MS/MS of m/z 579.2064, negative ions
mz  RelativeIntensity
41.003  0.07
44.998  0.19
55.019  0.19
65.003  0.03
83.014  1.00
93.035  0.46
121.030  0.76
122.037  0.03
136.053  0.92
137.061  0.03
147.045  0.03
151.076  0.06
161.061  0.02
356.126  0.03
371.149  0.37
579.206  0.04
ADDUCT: [M+HCOO]-
NEUTRAL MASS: 534.2101
FORMULA: C27H34O11
RDBE: 11
NP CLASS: Shikimates and Phenylpropanoids; Lignans; Dibenzylbutyrolactone lignans
SMILES: COc1ccc(CC2C(=O)OCC2Cc2ccc(OC3OC(CO)C(O)C(O)C3O)c(OC)c2)cc1OC
NAME: Styraxlignolide f
INSTRUMENT: Orbitrap ID-X, MSn scans merged into one pseudo-MS2
COLLISION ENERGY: NCE 15/20/30/40/60 merged
